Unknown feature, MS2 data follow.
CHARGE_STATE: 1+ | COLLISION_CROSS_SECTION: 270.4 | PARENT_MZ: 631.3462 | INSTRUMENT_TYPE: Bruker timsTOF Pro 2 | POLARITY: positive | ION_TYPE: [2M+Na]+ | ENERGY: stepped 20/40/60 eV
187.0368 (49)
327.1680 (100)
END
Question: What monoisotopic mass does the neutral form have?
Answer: 304.1787
Question: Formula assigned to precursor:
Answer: C34H48N4NaO6+
Question: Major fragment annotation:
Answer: 327.1680 C17H24N2NaO3+; 187.0368 C9H8NaO3+
Question: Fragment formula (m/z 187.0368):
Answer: C9H8NaO3+
Question: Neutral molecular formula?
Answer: C17H24N2O3
Question: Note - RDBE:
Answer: 7
Question: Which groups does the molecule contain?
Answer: amide; phenol; methoxy; tertiary amine; benzene ring; piperazine
Question: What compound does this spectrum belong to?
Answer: 2-[4-(cyclopropylmethyl)piperazine-1-carbonyl]-6-methoxy-4-methylphenol
Question: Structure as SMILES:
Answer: c1(C(=O)N2CCN(CC3CC3)CC2)cc(C)cc(OC)c1O
